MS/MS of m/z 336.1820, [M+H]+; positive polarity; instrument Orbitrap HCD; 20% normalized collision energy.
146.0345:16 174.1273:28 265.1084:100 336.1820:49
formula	C19H21N5O
neutral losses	C4H9N (pyrrolidine) to 265.1084
groups	amide, tertiary amine, benzene ring, pyrrolidine, pyrazole
smiles	O=C(NC(CN1CCCC1)c1ccccc1)c1cnn2ccncc12
